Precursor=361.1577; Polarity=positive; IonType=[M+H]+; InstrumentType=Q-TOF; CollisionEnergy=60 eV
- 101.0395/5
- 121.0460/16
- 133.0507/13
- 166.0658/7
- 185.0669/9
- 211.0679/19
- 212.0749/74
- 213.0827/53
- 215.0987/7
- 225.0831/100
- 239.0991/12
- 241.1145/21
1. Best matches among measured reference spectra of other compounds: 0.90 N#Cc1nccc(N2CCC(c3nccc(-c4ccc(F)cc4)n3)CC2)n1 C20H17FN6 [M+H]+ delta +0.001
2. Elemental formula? C20H17FN6
3. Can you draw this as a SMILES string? N#Cc1nccc(N2CCC(c3nccc(-c4cccc(F)c4)n3)CC2)n1
